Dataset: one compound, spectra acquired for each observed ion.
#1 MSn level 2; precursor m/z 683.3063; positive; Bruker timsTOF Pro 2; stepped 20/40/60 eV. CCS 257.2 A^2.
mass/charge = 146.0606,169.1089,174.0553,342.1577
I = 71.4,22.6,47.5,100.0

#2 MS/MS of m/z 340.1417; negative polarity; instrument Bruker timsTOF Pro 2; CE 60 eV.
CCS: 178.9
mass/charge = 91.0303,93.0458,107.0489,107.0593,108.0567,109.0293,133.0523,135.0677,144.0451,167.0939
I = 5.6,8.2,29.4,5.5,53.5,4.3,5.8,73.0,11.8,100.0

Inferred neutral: 341.1495 from 683.3063 as [2M+H]+, 341.1490 from 340.1417 as [M-H]-
{"formula": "C17H19N5O3", "fragments": "from the [M-H]- precursor, 167.0939 C7H11N4O-; 144.0451 C9H6NO-; 135.0677 C6H7N4-; 108.0567 C5H6N3-; 107.0489 C7H7O-", "smiles": "COC1CN(C(=O)CN2Cc3ccccc3C2=O)CC1c1c[nH]nn1", "name": "2-{2-[(3S,4S)-3-methoxy-4-(1H-1,2,3-triazol-4-yl)pyrrolidin-1-yl]-2-oxoethyl}-2,3-dihydro-1H-isoindol-1-one"}
